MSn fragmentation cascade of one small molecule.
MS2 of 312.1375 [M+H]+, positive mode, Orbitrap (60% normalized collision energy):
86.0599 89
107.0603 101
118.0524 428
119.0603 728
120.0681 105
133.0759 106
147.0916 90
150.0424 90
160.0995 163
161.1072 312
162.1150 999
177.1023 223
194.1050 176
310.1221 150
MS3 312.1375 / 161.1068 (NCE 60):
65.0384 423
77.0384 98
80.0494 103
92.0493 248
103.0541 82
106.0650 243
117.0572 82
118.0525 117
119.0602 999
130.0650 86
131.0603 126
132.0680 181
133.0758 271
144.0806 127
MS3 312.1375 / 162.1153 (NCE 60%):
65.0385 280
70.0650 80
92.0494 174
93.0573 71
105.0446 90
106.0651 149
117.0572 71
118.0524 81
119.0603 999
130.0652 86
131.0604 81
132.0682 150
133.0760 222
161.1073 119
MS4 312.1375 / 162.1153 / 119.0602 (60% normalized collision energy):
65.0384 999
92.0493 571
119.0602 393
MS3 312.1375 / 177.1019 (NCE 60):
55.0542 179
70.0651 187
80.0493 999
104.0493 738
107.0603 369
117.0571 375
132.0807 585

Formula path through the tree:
C14H22N3O3S+, minus C4H9NO3S gives C10H13N2+
C14H22N3O3S+, minus C4H8NO3S gives C10H14N2+, minus C3H7 gives C7H7N2+
FORMULA: C14H21N3O3S
SMILES: Nc1cc(S(=O)(=O)N2CCOCC2)ccc1N1CCCC1
